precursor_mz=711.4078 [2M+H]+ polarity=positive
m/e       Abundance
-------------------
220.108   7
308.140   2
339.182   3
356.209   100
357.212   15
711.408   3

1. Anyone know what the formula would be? C19H25N5O2
2. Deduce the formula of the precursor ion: C38H51N10O4+
3. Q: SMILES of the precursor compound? Cc1cc(CN)cc(NC(=O)C2CCC(=O)N(C)C2c2cnn(C)c2)c1
4. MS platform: Bruker timsTOF Pro 2
5. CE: 20 eV
6. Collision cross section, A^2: 267.6
